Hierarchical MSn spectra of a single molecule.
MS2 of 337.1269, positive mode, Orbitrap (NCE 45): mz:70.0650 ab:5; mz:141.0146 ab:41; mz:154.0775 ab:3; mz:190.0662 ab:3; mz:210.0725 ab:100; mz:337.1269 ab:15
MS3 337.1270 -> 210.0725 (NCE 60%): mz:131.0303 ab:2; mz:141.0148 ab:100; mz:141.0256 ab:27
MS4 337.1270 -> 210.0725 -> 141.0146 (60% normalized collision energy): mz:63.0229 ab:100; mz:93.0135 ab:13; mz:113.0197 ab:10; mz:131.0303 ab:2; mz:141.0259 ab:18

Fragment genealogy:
C16H16F3N4O+ -(C5H6FN3)-> C11H10F2NO+ -(C4H7N)-> C7H3F2O+
Question: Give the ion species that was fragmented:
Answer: [M+H]+
Question: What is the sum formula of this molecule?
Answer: C16H15F3N4O
Question: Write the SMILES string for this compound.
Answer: O=C(c1c(F)cccc1F)N1CCN(c2ncnc(C)c2F)CC1
